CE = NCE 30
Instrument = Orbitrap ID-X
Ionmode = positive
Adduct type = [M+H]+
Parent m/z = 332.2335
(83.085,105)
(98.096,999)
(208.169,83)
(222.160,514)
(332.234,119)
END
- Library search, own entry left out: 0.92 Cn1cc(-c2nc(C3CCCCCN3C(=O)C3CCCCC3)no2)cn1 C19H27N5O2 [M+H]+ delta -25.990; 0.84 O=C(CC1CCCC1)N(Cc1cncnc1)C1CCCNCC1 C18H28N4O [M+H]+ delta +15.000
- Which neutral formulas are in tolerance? C19H29N3O2 (+0.7 ppm), C16H30FN3O3 (-2.7 ppm), C17H34NO3P (-4.2 ppm), C14H29F4N3O (+4.7 ppm), C18H34ClNO2 (-4.8 ppm); 8 CHNOPSFCl formulas within 5 ppm
- What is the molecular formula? C19H29N3O2
- Determine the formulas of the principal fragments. 222.160 C12H20N3O+, 208.169 C13H22NO+, 98.096 C6H12N+, 83.085 C6H11+
- Structure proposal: C1CC(Cn2cnc(C)c(C)c2=O)CCN1C(=O)CC1CCCC1
